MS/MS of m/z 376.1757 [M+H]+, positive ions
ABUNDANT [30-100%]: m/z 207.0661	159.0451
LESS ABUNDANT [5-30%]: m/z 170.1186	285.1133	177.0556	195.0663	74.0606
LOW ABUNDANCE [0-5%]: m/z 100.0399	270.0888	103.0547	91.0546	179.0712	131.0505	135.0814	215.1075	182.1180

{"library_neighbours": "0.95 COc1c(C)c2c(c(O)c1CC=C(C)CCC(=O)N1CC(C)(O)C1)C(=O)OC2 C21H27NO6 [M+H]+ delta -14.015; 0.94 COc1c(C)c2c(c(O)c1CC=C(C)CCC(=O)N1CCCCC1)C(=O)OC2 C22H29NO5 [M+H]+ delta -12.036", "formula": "C20H25NO6", "fragments": "285.1133 C17H17O4+; 207.0661 C11H11O4+; 177.0556 C10H9O3+; 170.1186 C9H16NO2+; 159.0451 C10H7O2+", "smiles": "COc1c(C)c2c(c(O)c1CC=C(C)CCC(=O)N1CC(O)C1)C(=O)OC2", "instrument": "Bruker timsTOF Pro 2", "collision_energy": "40 eV", "ccs": "192.3"}
